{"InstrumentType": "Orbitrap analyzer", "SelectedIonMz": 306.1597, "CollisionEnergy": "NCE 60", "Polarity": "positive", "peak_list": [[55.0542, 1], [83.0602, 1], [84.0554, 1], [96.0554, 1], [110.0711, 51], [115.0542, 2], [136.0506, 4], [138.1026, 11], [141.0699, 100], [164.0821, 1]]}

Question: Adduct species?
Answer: [M+H]+
Question: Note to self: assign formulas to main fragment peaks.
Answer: 141.0699 C11H9+; 138.1026 C7H12N3+; 136.0506 C6H6N3O+; 110.0711 C5H8N3+
Question: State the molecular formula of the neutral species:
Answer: C19H19N3O
Question: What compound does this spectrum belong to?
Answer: CDK5 inhibitor 20-223
Question: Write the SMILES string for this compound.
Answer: C1CCC1c1cc(NC(=O)Cc2ccc3ccccc3c2)n[nH]1
